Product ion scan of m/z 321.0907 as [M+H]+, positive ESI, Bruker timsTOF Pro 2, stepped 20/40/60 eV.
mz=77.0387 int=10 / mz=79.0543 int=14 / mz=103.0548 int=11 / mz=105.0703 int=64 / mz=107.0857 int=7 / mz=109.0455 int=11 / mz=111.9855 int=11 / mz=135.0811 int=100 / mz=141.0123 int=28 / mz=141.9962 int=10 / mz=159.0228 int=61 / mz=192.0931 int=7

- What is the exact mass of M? 320.0831
- Formulas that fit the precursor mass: C15H16N2O4S (+1.1 ppm), C16H9FN6O (+3.9 ppm), C12H17ClF4O3 (+10.0 ppm); 78 CHNOPSFCl formulas within 10 ppm
- Formula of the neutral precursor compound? C15H16N2O4S
- Peak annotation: 141.0123 C5H5N2OS+; 135.0811 C9H11O+; 111.9855 C4H2NOS+; 105.0703 C8H9+; 79.0543 C6H7+
- Key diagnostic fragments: 77.0387 = phenyl
- Any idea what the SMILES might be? COc1ccc(C)cc1CC(=O)NCc1nc(C(=O)O)cs1
